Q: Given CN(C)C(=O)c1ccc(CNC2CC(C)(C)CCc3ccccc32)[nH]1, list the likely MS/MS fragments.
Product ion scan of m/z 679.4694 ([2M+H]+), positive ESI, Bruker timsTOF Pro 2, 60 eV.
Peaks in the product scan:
151.0868,100% / 173.1327,39% / 117.0699,11% / 106.0292,7% / 131.0860,6% / 123.0917,3%
